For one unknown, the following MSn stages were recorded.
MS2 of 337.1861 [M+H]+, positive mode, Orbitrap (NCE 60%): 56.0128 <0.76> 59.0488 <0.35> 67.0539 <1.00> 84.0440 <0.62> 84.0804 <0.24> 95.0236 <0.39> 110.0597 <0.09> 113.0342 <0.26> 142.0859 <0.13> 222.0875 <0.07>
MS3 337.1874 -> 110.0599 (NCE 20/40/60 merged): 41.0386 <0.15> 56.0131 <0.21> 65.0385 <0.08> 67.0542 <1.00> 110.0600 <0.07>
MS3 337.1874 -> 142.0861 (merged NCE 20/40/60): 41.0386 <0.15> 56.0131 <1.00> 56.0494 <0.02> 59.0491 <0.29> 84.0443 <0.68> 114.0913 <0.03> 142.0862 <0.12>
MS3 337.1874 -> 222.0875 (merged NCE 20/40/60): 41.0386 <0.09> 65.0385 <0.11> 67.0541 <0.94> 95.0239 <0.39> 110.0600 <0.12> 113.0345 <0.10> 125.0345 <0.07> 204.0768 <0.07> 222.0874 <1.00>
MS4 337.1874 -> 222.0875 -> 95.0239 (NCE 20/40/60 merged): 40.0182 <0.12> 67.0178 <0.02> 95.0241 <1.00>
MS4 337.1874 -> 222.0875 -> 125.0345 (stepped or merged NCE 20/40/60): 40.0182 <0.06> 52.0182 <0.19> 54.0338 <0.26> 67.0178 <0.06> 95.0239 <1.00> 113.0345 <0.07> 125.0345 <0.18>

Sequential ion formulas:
C16H25N4O4+ -(C10H17N3O3)-> C6H8NO+
C16H25N4O4+ -(C9H13N3O2)-> C7H12NO2+
C16H25N4O4+ -(C6H13NO)-> C10H12N3O3+ -(C6H9NO2)-> C4H3N2O+
C16H25N4O4+ -(C6H13NO)-> C10H12N3O3+ -(C5H7NO)-> C5H5N2O2+
1. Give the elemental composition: C16H24N4O4
2. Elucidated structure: CC1CN(C(=O)N2CCC(n3ccc(C(=O)O)n3)CC2)CC(C)O1
